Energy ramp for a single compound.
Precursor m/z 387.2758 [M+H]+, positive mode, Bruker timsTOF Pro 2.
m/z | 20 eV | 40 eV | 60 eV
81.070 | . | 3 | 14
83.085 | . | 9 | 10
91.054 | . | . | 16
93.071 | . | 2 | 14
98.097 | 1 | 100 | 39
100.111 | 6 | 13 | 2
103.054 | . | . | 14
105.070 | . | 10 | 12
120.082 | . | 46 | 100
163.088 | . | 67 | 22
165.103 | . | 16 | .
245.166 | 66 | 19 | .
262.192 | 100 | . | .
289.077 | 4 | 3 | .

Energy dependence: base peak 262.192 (C15H24N3O+) at low CE -> 120.082 (C8H10N+) at high CE.
FRAGMENTS	262.192 C15H24N3O+, 245.166 C15H21N2O+, 165.103 C9H13N2O+, 163.088 C9H11N2O+, 120.082 C8H10N+, 105.070 C8H9+, 103.054 C8H7+, 100.111 C6H14N+
FORMULA	C22H34N4O2
SMILES	O=C(NCc1cccc(CNC(=O)NC2CCCCC2)c1)NC1CCCCC1
